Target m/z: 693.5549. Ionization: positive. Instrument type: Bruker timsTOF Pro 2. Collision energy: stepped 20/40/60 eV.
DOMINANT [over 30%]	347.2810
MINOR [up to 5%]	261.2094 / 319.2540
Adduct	[2M+H]+
Formula	C20H34N4O
Smiles	CCC(Cn1c(C2CCC2)nnc1N1CCC(C)C2(CCC2)C1)OC
Name	6-[5-cyclobutyl-4-(2-methoxybutyl)-4H-1,2,4-triazol-3-yl]-9-methyl-6-azaspiro[3.5]nonane
